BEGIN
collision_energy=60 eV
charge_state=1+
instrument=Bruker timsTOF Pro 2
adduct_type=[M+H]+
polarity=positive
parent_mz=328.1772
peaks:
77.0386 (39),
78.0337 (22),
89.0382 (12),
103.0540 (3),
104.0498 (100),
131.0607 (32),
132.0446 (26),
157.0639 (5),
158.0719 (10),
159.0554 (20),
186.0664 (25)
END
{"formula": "C17H21N5O2", "smiles": "Cc1cc(C(=O)N2CC3OCCN(C)C3C2)ccc1-n1cncn1"}
